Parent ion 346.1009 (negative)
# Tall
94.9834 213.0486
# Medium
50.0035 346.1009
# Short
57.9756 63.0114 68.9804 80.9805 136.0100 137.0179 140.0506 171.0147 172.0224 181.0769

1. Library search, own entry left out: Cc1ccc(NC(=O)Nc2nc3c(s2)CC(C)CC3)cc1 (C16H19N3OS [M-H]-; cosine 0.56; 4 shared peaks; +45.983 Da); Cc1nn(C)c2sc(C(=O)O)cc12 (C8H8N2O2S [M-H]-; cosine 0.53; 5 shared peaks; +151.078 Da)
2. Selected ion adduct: [M-H]-
3. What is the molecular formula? C20H17N3OS
4. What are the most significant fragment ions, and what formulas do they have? 213.0486 C12H9N2S-; 136.0100 C6H4N2S-
5. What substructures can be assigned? amide; benzene ring; thiophene; pyrazole
6. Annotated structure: Cc1ccccc1NC(=O)c1cc2c(C)nn(-c3ccccc3)c2s1
7. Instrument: Orbitrap ID-X, MSn scans merged into one pseudo-MS2
8. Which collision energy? stepped or merged NCE 20/30/40/60
